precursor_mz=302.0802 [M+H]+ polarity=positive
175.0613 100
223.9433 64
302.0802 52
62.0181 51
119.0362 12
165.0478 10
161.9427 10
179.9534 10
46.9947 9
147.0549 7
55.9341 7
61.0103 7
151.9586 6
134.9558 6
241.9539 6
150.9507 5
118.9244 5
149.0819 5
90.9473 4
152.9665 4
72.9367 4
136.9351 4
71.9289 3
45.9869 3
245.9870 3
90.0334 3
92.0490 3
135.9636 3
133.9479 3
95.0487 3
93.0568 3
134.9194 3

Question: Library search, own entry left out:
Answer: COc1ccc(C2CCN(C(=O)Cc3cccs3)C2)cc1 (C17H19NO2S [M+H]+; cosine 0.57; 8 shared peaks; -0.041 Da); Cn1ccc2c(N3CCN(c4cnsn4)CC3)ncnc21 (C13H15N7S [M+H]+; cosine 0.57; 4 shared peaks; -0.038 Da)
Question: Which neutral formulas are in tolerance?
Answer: C14H12ClN5O (-0.4 ppm), C14H20ClNS2 (+1.2 ppm), C12H8FN7O2 (+1.9 ppm), C17H10F3NO (+4.9 ppm); 27 CHNOPSFCl formulas within 5 ppm
Question: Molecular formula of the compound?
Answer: C14H12ClN5O
Question: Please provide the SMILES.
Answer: Cn1nnc2cc(NC(=O)Nc3ccc(Cl)cc3)ccc21
Question: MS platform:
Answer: Orbitrap ID-X
Question: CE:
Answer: merged NCE 20/30/60
